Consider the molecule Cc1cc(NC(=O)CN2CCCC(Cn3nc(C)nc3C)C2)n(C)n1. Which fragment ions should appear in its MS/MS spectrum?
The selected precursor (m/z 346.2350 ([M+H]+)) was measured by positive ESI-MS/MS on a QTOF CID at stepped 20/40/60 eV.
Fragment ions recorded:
82.0658   3 [C5H8N+], 94.0655   3 [C6H8N+], 95.0736   2 [C6H9N+], 110.0969   57 [C7H12N+], 112.0874   3 [C5H10N3+], 124.0877   15 [C6H10N3+], 136.0875   4 [C7H10N3+], 164.1189   18 [C9H14N3+]
195.1616   2 [C10H19N4+], 207.1611   100 [C11H19N4+], 249.1715   20 [C13H21N4O+], 346.2357   95 [C17H28N7O+]
CCS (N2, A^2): 186.5
